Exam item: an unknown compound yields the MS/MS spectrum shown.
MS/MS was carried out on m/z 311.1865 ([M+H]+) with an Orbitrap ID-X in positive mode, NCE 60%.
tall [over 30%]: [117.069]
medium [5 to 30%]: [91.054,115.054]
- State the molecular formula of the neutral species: C18H22N4O
- Annotated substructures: amide, benzene ring, piperidine
- Assigned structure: Cc1nc(C2CCN(C(=O)C3(c4ccccc4)CC3)CC2)n[nH]1
